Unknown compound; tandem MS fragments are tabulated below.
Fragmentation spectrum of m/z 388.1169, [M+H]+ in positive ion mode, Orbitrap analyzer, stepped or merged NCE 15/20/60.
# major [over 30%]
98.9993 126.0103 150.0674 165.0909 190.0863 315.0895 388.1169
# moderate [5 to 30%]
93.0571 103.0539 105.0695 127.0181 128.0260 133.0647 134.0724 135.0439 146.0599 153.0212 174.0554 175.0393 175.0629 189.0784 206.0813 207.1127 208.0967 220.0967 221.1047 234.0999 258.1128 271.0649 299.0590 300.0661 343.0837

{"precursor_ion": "C18H19ClN5O3+", "formula": "C18H18ClN5O3", "groups": "amide; methoxy; benzene ring; aryl chloride", "smiles": "COc1ccc(CCNC(=O)c2nnn(-c3ccc(Cl)cc3)n2)cc1OC"}
